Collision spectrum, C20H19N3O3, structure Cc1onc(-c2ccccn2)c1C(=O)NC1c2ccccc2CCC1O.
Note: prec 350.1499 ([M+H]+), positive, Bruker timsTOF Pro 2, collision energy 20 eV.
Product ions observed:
204.0773(999); 187.0507(651); 332.1397(406); 350.1505(317); 147.0813(199); 205.0739(147); 129.0703(96); 186.0667(89)
146.0968(50)
CCS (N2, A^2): 183.0
